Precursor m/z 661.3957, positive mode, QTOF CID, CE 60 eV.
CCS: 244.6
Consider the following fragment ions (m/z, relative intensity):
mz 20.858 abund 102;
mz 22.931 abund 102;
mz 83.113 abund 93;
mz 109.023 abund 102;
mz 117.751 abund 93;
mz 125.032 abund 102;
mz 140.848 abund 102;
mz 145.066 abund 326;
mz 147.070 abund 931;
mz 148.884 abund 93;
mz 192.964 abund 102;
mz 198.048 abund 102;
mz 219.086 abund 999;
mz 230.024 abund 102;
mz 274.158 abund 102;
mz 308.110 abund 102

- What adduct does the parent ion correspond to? [2M+H]+
- Identify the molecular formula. C19H26N2O3
- Proposed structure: C(C(=O)O)N(C)C1CCCN(C(=O)c2ccc3c(c2)CCC3)CC1
